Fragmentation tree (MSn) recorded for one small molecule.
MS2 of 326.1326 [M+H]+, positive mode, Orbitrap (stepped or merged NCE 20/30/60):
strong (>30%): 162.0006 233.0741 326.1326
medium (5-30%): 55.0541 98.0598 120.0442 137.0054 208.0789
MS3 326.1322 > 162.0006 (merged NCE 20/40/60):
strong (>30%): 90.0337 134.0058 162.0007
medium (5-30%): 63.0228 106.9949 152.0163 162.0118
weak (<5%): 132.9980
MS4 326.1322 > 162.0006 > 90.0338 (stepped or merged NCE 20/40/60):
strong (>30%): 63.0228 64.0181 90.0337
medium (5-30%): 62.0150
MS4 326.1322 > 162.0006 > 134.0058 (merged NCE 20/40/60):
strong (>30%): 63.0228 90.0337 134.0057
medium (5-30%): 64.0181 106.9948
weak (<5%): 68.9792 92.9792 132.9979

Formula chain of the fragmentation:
C18H20N3OS+ -(C10H16N2)-> C8H4NOS+ -(C2OS)-> C6H4N+
C18H20N3OS+ -(C10H16N2)-> C8H4NOS+ -(CO)-> C7H4NS+
- Elemental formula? C18H19N3OS
- Structure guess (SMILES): O=C(c1ccc(NC(=S)Nc2ccccc2)cc1)N1CCCC1
- Name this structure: N-phenyl-N'-[4-(1-pyrrolidinylcarbonyl)phenyl]thiourea
